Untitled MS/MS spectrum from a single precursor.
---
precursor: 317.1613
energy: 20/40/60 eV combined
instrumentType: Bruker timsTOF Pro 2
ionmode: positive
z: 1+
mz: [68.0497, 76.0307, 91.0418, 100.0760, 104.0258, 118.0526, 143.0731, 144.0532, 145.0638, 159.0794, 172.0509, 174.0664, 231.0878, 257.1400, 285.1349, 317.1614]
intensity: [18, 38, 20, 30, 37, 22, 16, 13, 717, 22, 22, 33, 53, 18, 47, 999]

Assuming [M+H]+, subtracting the adduct gives 317.1613 - 1.0073 = 316.1540 Da for the neutral.
Neutral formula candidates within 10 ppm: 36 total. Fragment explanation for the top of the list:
C9H20N10OS -0.6 ppm, 92%
C16H20N4O3 +1.5 ppm, 100%
C10H21N8O2P +4.8 ppm, 95%
C9H17FN10O2 +6.4 ppm, 95%
C14H19F3N4O +9.3 ppm, 92%
The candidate C16H20N4O3 wins on explained fragment intensity; error +1.5 ppm, RDBE 9.
Top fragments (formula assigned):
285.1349 C15H17N4O2+, loss of methanol (CH4O)
231.0878 C11H11N4O2+, loss of C5H10O
174.0664 C9H8N3O+, loss of C7H13NO2
76.0307 C6H4+, loss of C10H17N4O3
Which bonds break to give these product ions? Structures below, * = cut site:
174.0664 *C(=O)c1ccc(-n2cnnc2)cc1
76.0307 *c1ccc(*)cc1
Confirmed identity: 4-{4-[(2S,4S)-4-methoxy-2-(methoxymethyl)pyrrolidine-1-carbonyl]phenyl}-4H-1,2,4-triazole, C16H20N4O3, C1C(OC)CC(COC)N1C(=O)c1ccc(-n2cnnc2)cc1
